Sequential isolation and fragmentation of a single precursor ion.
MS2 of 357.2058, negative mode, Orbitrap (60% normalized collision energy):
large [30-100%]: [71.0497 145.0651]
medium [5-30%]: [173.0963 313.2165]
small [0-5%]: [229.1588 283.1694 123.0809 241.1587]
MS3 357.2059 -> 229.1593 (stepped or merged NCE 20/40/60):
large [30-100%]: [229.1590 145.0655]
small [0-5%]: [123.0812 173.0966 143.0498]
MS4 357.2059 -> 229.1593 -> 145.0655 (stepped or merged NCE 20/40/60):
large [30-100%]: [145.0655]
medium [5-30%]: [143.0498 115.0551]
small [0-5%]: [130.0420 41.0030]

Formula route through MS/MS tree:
C22H29O4- -(C6H8O3)-> C16H21O- -(C6H12)-> C10H9O-
Selected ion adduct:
[M-H]-
Anyone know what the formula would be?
C22H30O4
What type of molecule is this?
Lipids and lipid-like molecules > Steroids and steroid derivatives > Androstane steroids
Which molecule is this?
Canrenoic acid
Annotated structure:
CC12CCC(=O)C=C1C=CC1C2CCC2(C)C1CCC2(O)CCC(=O)O
